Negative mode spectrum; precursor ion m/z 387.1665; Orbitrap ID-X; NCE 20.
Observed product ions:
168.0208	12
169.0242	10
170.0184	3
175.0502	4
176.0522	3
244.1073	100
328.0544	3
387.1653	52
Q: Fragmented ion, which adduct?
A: [M-H]-
Q: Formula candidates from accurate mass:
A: C15H28F3N2O4P (-0.3 ppm), C22H29ClN2S (-0.6 ppm), C17H32ClF2O3P (-2.0 ppm), C19H24N4O5 (-2.3 ppm); 48 CHNOPSFCl formulas within 5 ppm
Q: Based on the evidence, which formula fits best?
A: C19H24N4O5
Q: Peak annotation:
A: 244.1073 C13H14N3O2-; 175.0502 C9H7N2O2-
Q: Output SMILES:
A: CCOC(=O)C(C)NC(=O)N1CCC(n2c(=O)[nH]c3ccccc3c2=O)CC1
Q: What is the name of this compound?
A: ethyl 2-(4-(2,4-dioxo-1,2-dihydroquinazolin-3(4H)-yl)piperidine-1-carboxamido)propanoate
